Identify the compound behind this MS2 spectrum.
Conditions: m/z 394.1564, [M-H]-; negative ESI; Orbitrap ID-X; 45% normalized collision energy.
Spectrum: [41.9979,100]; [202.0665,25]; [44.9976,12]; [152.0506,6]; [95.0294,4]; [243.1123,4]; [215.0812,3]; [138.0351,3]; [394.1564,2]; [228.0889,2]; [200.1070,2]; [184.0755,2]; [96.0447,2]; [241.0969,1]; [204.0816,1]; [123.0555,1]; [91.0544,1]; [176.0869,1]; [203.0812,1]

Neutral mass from [M-H]-: 394.1564 + 1.0073 = 395.1637 Da.
Mass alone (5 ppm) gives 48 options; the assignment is C22H22FN3O3, error -2.1 ppm, RDBE 13.
Subformula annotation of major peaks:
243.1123 C14H15N2O2-, loss of C8H6FNO
215.0812 C12H11N2O2-, loss of C10H10FNO
95.0294 C6H4F-, loss of C16H17N3O3
41.9979 CNO-, loss of C21H21FN2O2; cyanate
Product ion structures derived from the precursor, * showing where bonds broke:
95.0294 *c1cccc(F)c1
All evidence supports C22H22FN3O3 with the connectivity Cc1ccc(CN2C(=O)NC3(CCCN(C(=O)c4cccc(F)c4)C3)C2=O)cc1.
